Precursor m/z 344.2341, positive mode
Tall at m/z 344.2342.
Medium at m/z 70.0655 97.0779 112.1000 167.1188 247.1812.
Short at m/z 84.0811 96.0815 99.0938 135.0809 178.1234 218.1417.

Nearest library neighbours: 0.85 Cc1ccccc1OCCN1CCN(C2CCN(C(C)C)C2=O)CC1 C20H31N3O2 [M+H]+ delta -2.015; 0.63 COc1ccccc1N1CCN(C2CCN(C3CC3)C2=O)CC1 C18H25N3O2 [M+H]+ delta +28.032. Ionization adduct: [M+H]+. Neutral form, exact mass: 343.2260. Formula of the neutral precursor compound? C20H29N3O2. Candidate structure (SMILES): Cc1ccccc1OCCN1CCN(C2CCN(C3CC3)C2=O)CC1. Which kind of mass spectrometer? Bruker timsTOF Pro 2. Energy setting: 20/40/60 eV combined. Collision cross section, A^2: 182.5.
